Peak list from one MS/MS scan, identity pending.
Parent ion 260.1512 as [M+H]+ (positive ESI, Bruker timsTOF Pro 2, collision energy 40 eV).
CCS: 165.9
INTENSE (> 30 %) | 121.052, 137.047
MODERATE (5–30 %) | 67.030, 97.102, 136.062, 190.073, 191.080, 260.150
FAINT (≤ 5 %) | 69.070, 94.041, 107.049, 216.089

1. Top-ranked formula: C13H17N5O
2. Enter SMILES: CC(c1nc(-c2cc(N)ncn2)no1)C1CCCC1
3. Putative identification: 6-[5-(1-cyclopentylethyl)-1,2,4-oxadiazol-3-yl]pyrimidin-4-amine
